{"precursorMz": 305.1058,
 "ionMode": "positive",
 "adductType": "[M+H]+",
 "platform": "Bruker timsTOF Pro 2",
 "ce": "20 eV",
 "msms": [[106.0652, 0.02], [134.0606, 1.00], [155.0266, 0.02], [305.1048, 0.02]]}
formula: C16H17ClN2O2
precursor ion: C16H18ClN2O2+
smiles: COc1cccc(Cl)c1CNC(=O)CCc1ccccn1
